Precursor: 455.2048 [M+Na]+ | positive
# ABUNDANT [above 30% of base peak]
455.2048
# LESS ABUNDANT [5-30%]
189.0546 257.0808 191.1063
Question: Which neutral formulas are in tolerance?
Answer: C19H35F3O5S (-0.3 ppm), C15H34FN4O7P (+1.5 ppm), C24H32O7 (+1.8 ppm), C16H36N2O9S (+3.3 ppm), C21H37Cl2F3O (-4.1 ppm); 63 CHNOPSFCl formulas within 5 ppm
Question: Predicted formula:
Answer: C24H32O7
Question: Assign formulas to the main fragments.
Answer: 191.1063 C12H15O2+; 189.0546 C11H9O3+
Question: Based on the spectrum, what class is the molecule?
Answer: Dibenzylbutane lignans
Question: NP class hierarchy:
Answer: Shikimates and Phenylpropanoids > Lignans > Dibenzylbutane lignans
Question: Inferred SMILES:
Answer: COCC(Cc1ccc(OC)c(OC)c1)C(COC)Cc1cc(OC)c2c(c1)OCO2
Question: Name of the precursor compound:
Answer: Niranthin
Question: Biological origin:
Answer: Phyllanthus niruri, Phyllanthus urinaria, Phyllanthus virgatus, Phyllanthus amarus
Question: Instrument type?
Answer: Orbitrap ID-X
Question: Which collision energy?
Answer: 30% (normalized)
